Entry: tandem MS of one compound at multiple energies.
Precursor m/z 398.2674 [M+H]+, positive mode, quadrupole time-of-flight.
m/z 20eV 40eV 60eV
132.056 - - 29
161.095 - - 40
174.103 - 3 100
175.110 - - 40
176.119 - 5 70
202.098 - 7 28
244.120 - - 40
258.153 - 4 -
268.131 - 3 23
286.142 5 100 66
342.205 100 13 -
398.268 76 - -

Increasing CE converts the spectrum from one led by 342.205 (C17H24N7O+) to one led by 174.103 (C10H12N3+).
FRAGMENTS: 342.205 C17H24N7O+, 286.142 C13H16N7O+, 268.131 C13H14N7+, 202.098 C11H12N3O+, 176.119 C10H14N3+, 174.103 C10H12N3+
FORMULA: C21H31N7O
SMILES: C(C)(C)(C)n1nc(C)c2c(C(=O)Nc3ncnn3C(C)(C)C)cc(C(C)C)nc21
